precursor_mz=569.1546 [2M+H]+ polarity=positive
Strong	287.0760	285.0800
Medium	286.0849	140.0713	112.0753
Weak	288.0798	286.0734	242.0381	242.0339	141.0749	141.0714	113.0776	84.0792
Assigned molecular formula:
C13H14ClFN2O2
Can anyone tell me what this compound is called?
N-(3-chloro-4-fluorophenyl)-1-methyl-6-oxopiperidine-3-carboxamide
Write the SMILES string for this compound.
CN1CC(C(=O)Nc2ccc(F)c(Cl)c2)CCC1=O
Instrument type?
Bruker timsTOF Pro 2
Which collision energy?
20/40/60 eV combined
Collision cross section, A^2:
213.2
